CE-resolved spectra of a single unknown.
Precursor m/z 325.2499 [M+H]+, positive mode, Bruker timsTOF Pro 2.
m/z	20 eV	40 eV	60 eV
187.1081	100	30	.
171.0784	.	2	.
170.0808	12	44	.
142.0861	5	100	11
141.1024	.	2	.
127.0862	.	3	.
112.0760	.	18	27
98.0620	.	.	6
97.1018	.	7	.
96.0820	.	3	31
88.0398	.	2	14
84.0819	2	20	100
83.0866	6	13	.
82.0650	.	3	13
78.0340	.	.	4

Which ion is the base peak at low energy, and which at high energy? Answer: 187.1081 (C8H15N2O3+) and 84.0819 (C5H10N+), respectively.
FRAGMENTS: 187.1081 C8H15N2O3+, 170.0808 C8H12NO3+, 142.0861 C7H12NO2+, 112.0760 C6H10NO+, 96.0820 C6H10N+, 88.0398 C3H6NO2+, 84.0819 C5H10N+, 83.0866 C6H11+
FORMULA: C18H32N2O3
SMILES: CC1CCC(C(C)C)C(OCC(=O)N2CCC(C(N)=O)CC2)C1
